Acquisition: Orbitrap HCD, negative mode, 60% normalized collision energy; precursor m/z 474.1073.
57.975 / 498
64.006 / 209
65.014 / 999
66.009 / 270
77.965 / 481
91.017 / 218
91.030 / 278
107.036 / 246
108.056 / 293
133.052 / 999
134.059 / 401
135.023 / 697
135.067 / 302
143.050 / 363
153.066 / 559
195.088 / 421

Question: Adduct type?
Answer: [M-H]-
Question: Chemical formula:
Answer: C18H23F2N5O4S2
Question: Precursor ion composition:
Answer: C18H22F2N5O4S2-
Question: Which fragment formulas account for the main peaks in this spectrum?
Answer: 135.023 C3H7N2O2S-; 77.965 NO2S-; 57.975 CNS-
Question: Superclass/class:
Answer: Organosulfur compounds > Thioethers > Aryl thioethers
Question: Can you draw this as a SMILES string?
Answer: CC(Nc1cc(NS(=O)(=O)N2CCC2)nc(SCc2cccc(F)c2F)n1)C(O)CO
